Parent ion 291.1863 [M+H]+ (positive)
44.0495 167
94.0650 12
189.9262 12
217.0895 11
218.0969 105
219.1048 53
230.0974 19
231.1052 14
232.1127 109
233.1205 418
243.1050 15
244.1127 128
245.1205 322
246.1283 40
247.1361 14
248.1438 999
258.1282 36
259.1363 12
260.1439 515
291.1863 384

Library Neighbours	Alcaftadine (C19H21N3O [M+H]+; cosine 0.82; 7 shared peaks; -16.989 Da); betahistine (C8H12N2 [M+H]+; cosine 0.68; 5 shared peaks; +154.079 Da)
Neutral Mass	290.1783
Candidate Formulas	C7H21F3N8O (-0.1 ppm), C17H23FN2O (-1.4 ppm), C20H22N2 (+2.5 ppm), C12H23F5N2 (+3.0 ppm), C12H26N4O2S (+4.7 ppm); 7 CHNOPSFCl formulas within 5 ppm
Formula	C20H22N2
Fragments	260.1439 C19H18N+; 248.1438 C18H18N+; 245.1205 C18H15N+; 233.1205 C17H15N+; 44.0495 C2H6N+
Class	Organoheterocyclic compounds / Benzocycloheptapyridines
Name	Azatadine
Smiles	C1CC(=C2c3ccccc3CCc3cccnc32)CCN1C
Instrument	Orbitrap ID-X
Collision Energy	merged NCE 20/30/60
